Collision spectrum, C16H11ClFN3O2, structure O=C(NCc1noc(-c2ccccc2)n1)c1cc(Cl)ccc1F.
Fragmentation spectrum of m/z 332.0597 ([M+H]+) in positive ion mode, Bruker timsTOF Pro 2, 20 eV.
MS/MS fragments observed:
- Abundant [> 30 %]: 105.034 [C7H5O+], 156.986 [C7H3ClFO+]
- Less abundant [5–30 %]: 186.012 [C8H6ClFNO+], 210.024 [C9H6ClFN3+], 314.050 [C16H10ClFN3O+], 332.061 [C16H12ClFN3O2+]
- Low abundance [≤ 5 %]: 159.056
